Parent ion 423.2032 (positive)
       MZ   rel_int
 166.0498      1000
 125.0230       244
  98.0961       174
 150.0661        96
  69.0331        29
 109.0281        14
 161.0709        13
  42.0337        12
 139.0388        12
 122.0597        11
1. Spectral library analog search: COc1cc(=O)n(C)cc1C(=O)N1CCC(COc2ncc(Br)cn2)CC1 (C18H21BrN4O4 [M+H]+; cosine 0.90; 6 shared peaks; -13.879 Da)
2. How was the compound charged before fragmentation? [M+H]+
3. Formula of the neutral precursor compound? C23H26N4O4
4. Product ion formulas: 166.0498 C8H8NO3+, 98.0961 C6H12N+
5. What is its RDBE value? 13
6. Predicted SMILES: C(=O)(c1cn(C)c(=O)cc1OC)N1CCC(Cn2c(C)nc3ccccc3c2=O)CC1
7. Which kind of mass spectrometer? Orbitrap ID-X
8. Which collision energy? NCE 60%
